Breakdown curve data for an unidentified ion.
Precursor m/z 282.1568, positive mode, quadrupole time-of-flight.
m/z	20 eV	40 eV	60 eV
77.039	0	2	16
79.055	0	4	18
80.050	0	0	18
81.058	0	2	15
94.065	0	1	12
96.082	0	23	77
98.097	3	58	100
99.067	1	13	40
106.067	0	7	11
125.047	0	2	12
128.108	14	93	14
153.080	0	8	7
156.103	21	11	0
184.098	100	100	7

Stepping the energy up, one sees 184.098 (C9H14NO3+) lose its lead to 98.097 (C6H12N+).
1. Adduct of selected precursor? [M+H]+
2. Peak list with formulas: 184.098 C9H14NO3+, 156.103 C8H14NO2+, 128.108 C7H14NO+, 125.047 C4H5N4O+, 106.067 C7H8N+, 99.067 C3H7N4+, 98.097 C6H12N+, 96.082 C6H10N+
3. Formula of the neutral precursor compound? C12H19N5O3
4. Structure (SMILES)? COC1CCCCN(CC(=O)Nc2ncnn2C)C1=O
